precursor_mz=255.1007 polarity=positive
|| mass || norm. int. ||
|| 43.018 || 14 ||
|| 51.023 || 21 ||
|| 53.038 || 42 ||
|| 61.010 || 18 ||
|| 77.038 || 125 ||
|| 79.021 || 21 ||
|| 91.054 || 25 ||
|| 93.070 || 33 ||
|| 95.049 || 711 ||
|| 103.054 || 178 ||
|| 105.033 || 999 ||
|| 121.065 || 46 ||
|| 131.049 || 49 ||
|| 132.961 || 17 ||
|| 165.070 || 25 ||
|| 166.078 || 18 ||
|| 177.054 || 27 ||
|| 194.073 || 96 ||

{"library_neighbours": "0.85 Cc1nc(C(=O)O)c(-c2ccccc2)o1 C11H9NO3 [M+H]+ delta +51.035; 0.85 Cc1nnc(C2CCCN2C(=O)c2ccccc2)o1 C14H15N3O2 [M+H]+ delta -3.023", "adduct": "[M+H]+", "formula": "C16H14O3", "class": "Benzenoids > Benzene and substituted derivatives > Benzophenones", "smiles": "CC(C(=O)O)c1cccc(C(=O)c2ccccc2)c1", "name": "Dexketoprofen", "instrument": "Orbitrap ID-X", "collision_energy": "60% (normalized)"}
